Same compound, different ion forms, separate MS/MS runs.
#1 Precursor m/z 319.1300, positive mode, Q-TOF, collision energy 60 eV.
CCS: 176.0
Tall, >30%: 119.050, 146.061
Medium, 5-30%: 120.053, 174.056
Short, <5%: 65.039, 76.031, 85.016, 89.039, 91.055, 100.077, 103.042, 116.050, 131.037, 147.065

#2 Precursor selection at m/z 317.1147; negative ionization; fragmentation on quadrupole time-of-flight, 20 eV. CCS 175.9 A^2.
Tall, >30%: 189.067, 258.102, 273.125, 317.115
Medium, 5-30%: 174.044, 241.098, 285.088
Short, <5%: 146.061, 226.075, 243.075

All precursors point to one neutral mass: 318.1227 from 319.1300 as [M+H]+; 318.1220 from 317.1147 as [M-H]-.
{"formula": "C16H18N2O5", "fragments": "from the [M+H]+ precursor, 174.056 C10H8NO2+; 146.061 C9H8NO+; 131.037 C8H5NO+; 116.050 C8H6N+", "smiles": "N1(C(=O)c2cc3cc(OC)ccc3[nH]2)CCC(OC)(C(=O)O)C1"}
